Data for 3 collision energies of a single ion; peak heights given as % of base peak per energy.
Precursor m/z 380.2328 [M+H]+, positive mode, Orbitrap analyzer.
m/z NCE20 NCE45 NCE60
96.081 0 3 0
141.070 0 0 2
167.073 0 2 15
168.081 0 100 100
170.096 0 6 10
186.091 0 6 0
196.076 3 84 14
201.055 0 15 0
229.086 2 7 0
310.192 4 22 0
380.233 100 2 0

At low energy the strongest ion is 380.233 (C23H30N3O2+), but at high energy 168.081 (C12H10N+) outgrows it.
Fragments: 310.192 C19H24N3O+, 196.076 C13H10NO+, 170.096 C12H12N+, 168.081 C12H10N+, 167.073 C12H9N+
Formula: C23H29N3O2
Smiles: CC(C)C(=O)NCC1CCCN(C(=O)c2c3c(nc4ccccc24)CCC3)C1
